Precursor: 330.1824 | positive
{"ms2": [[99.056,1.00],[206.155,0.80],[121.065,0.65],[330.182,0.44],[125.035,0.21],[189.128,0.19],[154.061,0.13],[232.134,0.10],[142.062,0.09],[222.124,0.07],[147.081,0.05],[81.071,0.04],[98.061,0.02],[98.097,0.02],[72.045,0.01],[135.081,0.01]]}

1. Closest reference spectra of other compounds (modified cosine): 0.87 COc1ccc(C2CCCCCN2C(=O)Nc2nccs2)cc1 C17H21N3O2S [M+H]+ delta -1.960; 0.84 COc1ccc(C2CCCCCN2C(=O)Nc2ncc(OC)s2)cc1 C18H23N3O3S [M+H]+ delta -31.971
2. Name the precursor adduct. [M+H]+
3. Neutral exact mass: 329.1739
4. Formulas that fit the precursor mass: C18H23N3O3 (+3.6 ppm), C10H28ClN7OS (-4.1 ppm), C14H27F3NO2P (+6.0 ppm); 34 CHNOPSFCl formulas within 10 ppm
5. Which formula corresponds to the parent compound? C18H23N3O3
6. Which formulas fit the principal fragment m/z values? 206.155 C13H20NO+, 189.128 C13H17O+, 125.035 C5H5N2O2+, 121.065 C8H9O+, 99.056 C4H7N2O+
7. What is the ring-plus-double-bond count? 9
8. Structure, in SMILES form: COc1ccc(C2CCCCCN2C(=O)Nc2cc(C)on2)cc1
9. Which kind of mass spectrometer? Bruker timsTOF Pro 2
10. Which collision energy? 20 eV
11. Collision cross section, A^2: 174.4
